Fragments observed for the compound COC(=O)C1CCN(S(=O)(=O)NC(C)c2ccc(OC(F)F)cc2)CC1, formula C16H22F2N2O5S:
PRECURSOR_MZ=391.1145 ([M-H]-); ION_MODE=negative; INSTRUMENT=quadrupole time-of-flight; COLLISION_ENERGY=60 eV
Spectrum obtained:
mz_array: [189.033, 143.031, 142.087, 118.029, 112.078, 110.062, 104.989, 94.981, 93.034, 80.050, 78.974, 77.979, 77.965, 64.971, 63.964]
intensity_array: [3, 44, 100, 3, 4, 17, 4, 5, 9, 2, 6, 4, 13, 67, 73]
annotation: [null, null, "C7H12NO2-", null, "C6H10NO-", null, "C2H3NO2S-", null, "C6H5O-", "C5H6N-", "HNO2S-", null, "NO2S-", "HO2S-", "O2S-"]
CCS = 187.8
